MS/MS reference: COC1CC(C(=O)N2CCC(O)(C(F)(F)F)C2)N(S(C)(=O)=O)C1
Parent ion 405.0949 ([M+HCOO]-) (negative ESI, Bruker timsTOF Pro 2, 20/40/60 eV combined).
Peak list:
Large:
78.985 [CH3O2S-]	211.109 [C10H15N2O3-]	289.086 [C11H17N2O5S-]
Medium:
134.999	150.023 [C4H8NO3S-]	359.088 [C12H18F3N2O5S-]	405.094
Small:
63.962 [O2S-]	179.082	204.034 [C7H10NO4S-]
Ion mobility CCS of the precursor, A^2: 179.4
